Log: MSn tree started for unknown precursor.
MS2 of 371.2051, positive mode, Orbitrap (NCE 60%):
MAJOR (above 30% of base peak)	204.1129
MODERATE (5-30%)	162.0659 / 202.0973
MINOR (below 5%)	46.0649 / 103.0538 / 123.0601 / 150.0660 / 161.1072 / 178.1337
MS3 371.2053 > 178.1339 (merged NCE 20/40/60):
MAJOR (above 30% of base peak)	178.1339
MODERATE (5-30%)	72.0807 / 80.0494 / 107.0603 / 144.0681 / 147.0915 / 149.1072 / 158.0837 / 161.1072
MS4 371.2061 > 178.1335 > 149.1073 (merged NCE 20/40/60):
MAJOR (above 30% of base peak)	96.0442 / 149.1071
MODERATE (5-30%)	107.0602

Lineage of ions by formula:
C18H26F3N4O+ -(C8H10F3NO)-> C10H16N3+ -(CH3N)-> C9H13N2+
{"adduct": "[M+H]+", "formula": "C18H25F3N4O", "smiles": "c1(CNC(=O)NC2CCC(C(F)(F)F)CC2)ccnc(N2CCCC2)c1"}
